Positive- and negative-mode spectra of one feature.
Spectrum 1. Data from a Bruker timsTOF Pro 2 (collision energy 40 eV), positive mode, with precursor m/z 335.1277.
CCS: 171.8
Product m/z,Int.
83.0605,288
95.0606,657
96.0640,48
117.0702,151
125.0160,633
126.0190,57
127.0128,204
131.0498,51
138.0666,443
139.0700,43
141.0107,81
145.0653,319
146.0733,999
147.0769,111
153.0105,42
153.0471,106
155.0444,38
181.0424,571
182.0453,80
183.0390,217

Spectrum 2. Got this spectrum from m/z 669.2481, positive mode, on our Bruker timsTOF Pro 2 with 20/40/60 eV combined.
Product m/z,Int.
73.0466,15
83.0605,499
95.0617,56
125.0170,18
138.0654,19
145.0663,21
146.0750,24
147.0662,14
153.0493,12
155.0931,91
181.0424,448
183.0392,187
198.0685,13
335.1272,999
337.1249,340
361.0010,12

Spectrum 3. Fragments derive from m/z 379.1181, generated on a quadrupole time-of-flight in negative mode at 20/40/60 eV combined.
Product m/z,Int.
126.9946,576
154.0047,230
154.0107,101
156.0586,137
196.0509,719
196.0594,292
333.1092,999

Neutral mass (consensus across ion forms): 334.1204 from 335.1277 as [M+H]+; 334.1204 from 669.2481 as [2M+H]+; 334.1199 from 379.1181 as [M+HCOO]-
1. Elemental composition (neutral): C16H19ClN4O2
2. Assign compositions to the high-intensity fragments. from the [M+HCOO]- precursor, 333.1092 C16H18ClN4O2-, 156.0586 C8H11ClN-, 154.0047 C7H5ClNO-, 126.9946 C6H4ClO-
3. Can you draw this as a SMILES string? C1CCOc2cc(Cl)ccc2C1NC(=O)NCc1cnn(C)c1
